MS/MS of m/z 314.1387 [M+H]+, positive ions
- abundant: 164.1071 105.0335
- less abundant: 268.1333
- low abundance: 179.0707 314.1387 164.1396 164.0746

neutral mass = 313.1314
formula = C18H19NO4
fragments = 268.1333 C17H18NO2+, 164.1071 C10H14NO+, 105.0335 C7H5O+
rdbe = 10
class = Carboxylic acids and derivatives / Amino acids, peptides, and analogues
smiles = COc1ccccc1CC(C(=O)O)N(C)C(=O)c1ccccc1
instrument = Orbitrap ID-X
collision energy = NCE 20
